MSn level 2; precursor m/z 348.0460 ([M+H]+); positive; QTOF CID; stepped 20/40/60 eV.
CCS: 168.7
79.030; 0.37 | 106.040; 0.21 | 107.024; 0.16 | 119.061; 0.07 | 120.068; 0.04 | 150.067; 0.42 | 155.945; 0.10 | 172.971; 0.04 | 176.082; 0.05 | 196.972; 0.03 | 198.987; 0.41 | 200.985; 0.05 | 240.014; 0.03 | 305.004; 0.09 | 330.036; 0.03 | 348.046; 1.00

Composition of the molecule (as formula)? C14H14BrN5O. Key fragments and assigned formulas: 198.987 C7H8BrN2+, 150.067 C7H8N3O+, 107.024 C5H3N2O+, 106.040 C5H4N3+, 79.030 C4H3N2+. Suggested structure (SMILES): O=C(c1cnccn1)N1CCN(c2ccc(Br)cn2)CC1.
